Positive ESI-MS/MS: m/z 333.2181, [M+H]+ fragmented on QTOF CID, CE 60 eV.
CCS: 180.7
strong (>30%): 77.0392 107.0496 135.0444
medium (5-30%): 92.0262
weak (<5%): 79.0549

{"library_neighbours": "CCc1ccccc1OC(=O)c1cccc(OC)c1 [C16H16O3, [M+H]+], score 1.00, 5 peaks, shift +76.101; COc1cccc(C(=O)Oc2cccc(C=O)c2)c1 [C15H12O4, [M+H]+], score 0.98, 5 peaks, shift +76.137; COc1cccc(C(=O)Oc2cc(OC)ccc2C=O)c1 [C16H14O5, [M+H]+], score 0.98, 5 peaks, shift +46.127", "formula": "C19H28N2O3", "fragments": "135.0444 C8H7O2+; 107.0496 C7H7O+; 92.0262 C6H4O+; 79.0549 C6H7+; 77.0392 C6H5+", "groups": "amide; methoxy; tertiary amine; benzene ring", "smiles": "C1CC(C)OC1CN1CCCN(C(=O)c2ccc(OC)cc2)CC1", "name": "1-(4-methoxybenzoyl)-4-[(5-methyloxolan-2-yl)methyl]-1,4-diazepane"}
